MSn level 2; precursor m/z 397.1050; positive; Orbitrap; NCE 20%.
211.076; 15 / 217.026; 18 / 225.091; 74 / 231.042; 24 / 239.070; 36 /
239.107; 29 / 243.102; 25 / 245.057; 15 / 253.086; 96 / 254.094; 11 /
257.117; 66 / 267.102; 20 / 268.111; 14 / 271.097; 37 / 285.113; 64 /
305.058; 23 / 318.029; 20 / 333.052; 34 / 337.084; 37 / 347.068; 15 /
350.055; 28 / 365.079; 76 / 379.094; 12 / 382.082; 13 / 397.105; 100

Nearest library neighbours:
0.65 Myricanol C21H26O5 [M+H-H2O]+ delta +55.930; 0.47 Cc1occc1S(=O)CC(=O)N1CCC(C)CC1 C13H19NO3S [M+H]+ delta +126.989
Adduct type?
[M+H]+
Formulas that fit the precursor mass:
C18H21O8P (+0.8 ppm), C13H24F3O6PS (-1.5 ppm), C13H16N8O5S (+3.2 ppm); 104 CHNOPSFCl formulas within 5 ppm
Give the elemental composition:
C18H21O8P
double_bond_equivalents:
9
Predicted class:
Phenylpropanoids and polyketides > Stilbenes
Please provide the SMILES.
COc1ccc(C=Cc2cc(OC)c(OC)c(OC)c2)cc1OP(=O)(O)O
Identified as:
Fosbretabulin
